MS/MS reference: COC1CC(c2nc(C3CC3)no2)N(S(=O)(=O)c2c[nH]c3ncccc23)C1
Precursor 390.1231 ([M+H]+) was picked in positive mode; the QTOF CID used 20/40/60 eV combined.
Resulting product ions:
 Peak m/z Abundance     label
  68.0502         5    C4H6N+
 100.0764        56  C5H10NO+
 117.0456        24   C7H5N2+
 133.0406       100  C7H5N2O+
 181.0077       100 C7H5N2O2S+
 210.1248        47 C10H16N3O2+
 280.0755        61 C12H14N3O3S+
 390.1242        39 C17H20N5O4S+
